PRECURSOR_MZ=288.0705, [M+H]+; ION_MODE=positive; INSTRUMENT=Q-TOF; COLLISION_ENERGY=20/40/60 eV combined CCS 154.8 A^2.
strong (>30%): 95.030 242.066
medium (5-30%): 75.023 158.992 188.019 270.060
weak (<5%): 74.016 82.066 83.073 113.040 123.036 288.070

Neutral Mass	287.0628
Fragments	242.066 C11H13FNO2S+, 158.992 C6H4FO2S+, 95.030 C6H4F+
Neutral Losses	CH2O2 (formic acid (or H2O + CO)) to 242.066
Formula	C12H14FNO4S
Rdbe	6
Groups	carboxylic acid; sulfonamide; benzene ring; piperidine; aryl fluoride
Smiles	O=C(O)C1CCCN(S(=O)(=O)c2ccc(F)cc2)C1
Name	1-(4-fluorobenzenesulfonyl)piperidine-3-carboxylic acid
